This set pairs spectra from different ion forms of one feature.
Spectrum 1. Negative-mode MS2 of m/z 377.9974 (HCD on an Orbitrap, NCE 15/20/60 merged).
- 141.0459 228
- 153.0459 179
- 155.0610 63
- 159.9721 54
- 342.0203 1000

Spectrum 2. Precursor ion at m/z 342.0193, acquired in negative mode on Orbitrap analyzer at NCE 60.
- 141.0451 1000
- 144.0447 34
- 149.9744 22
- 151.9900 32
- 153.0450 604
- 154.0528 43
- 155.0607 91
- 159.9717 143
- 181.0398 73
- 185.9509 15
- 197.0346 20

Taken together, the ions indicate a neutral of 343.0280 from 377.9974 as [M+Cl]-; 343.0266 from 342.0193 as [M-H]-.
{"formula": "C17H11Cl2N3O", "fragments": "from the [M+Cl]- precursor, 342.0203 C17H10Cl2N3O-; 159.9721 C6H4Cl2N-; 155.0610 C10H7N2-; 153.0459 C10H5N2-; 141.0459 C9H5N2-", "smiles": "N#Cc1cn(CC(=O)Nc2cccc(Cl)c2Cl)c2ccccc12", "name": "2-(3-cyano-1H-indol-1-yl)-N-(2,3-dichlorophenyl)acetamide"}
